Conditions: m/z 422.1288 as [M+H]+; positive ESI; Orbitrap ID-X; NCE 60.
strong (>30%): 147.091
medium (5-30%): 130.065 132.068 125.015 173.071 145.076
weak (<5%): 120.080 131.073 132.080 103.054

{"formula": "C20H24ClN3O3S", "rdbe": "10", "smiles": "CCCS(=O)(=O)N1CCCc2cc(NC(=O)NCc3ccc(Cl)cc3)ccc21"}
